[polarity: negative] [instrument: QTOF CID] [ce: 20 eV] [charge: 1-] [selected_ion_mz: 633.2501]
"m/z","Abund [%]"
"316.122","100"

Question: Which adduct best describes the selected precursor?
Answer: [2M-H]-
Question: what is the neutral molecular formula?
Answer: C15H16FN5O2
Question: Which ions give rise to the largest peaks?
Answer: 316.122 C15H15FN5O2-
